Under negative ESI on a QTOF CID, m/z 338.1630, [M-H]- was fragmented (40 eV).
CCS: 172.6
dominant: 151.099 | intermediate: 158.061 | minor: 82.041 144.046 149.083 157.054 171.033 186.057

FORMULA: C18H21N5O2
SMILES: C1(c2nnc[nH]2)CCCN(C(=O)Cc2c[nH]c3cccc(OC)c23)C1
NAME: 2-(4-methoxy-1H-indol-3-yl)-1-[3-(4H-1,2,4-triazol-3-yl)piperidin-1-yl]ethan-1-one
